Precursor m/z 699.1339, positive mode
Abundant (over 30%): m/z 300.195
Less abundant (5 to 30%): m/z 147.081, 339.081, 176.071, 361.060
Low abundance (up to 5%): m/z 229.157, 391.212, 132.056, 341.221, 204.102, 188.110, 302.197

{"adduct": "[2M+Na]+", "neutral_mass": "338.0725", "formula": "C18H14N2O3S", "precursor_ion": "C36H28N4NaO6S2+", "smiles": "O=C(Nc1ccc2c(c1)OCCO2)c1cnc(-c2ccccc2)s1", "name": "N-(2,3-dihydro-1,4-benzodioxin-6-yl)-2-phenyl-1,3-thiazole-5-carboxamide", "instrument": "Bruker timsTOF Pro 2", "collision_energy": "60 eV", "ccs": "267.2"}
